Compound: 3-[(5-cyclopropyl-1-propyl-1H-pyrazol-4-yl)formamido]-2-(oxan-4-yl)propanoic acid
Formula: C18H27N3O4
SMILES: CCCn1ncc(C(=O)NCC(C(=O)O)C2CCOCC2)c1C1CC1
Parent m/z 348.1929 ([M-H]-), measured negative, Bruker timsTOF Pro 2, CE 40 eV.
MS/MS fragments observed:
m (5 to 30%) at m/z 143.0708 [C7H11O3-], 149.1085 [C9H13N2-], 348.1936 [C18H26N3O4-].
s (over 30%) at m/z 192.1143 [C10H14N3O-].
